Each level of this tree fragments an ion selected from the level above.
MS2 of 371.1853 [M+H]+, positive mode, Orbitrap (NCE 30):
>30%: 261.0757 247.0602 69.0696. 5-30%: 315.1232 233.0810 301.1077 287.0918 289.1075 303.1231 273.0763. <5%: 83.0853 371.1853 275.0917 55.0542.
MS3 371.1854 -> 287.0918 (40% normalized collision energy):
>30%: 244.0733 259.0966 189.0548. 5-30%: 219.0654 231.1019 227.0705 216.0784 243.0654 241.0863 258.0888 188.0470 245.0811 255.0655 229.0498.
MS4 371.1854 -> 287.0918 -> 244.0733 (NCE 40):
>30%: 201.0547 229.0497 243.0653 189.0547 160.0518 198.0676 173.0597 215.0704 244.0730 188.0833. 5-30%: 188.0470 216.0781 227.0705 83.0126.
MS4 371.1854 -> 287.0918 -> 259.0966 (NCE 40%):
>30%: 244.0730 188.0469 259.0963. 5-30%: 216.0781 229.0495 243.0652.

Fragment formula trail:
C22H27O5+ -(C6H12)-> C16H15O5+ -(C2H3O)-> C14H12O4+
C22H27O5+ -(C6H12)-> C16H15O5+ -(CO)-> C15H15O4+
Formula	C22H26O5
Name	Furaquinocin C
Smiles	CC(C)=CCCC1(C)c2c(O)cc3c(c2OC1C)C(=O)C(C)=C(OC)C3=O
